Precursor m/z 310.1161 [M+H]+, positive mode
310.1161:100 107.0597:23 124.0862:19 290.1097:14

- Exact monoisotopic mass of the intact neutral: 309.1089
- Formula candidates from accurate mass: C15H14F3N3O (-0.2 ppm), C9H16FN5O6 (+1.2 ppm), C10H20FN5OS2 (-1.6 ppm), C10H12FN9O2 (-3.2 ppm), C12H24ClN3S2 (-3.9 ppm); 20 CHNOPSFCl formulas within 5 ppm
- Which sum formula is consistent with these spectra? C15H14F3N3O
- Which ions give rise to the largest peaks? 290.1097 C15H14F2N3O+, 124.0862 C6H10N3+, 107.0597 C6H7N2+
- Index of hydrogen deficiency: 9
- Resolved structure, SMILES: O=C(Cc1cccc(C(F)(F)F)c1)N1CCc2nc[nH]c2C1
- So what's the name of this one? 1-{1H,4H,5H,6H,7H-IMIDAZO[4,5-C]PYRIDIN-5-YL}-2-[3-(TRIFLUOROMETHYL)PHENYL]ETHAN-1-ONE
- MS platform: Orbitrap ID-X
- Which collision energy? 20% (normalized)
